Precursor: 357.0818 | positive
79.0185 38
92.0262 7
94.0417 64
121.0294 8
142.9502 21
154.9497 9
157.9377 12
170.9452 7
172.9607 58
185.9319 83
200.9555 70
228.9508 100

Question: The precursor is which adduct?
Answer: [M+H]+
Question: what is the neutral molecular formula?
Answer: C15H21BrN2O3
Question: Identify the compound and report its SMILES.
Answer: c1c(C(=O)N2CCC(N)CC2)cc(Br)c(OCC)c1OC
Question: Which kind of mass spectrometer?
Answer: Bruker timsTOF Pro 2
Question: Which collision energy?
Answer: 60 eV
Question: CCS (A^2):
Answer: 178.0
